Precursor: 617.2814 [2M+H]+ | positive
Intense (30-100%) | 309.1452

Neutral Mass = 308.1372
Formula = C15H20N2O5
Precursor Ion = C30H41N4O10+
Instrument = Bruker timsTOF Pro 2
Collision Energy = 20 eV
Ccs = 231.5
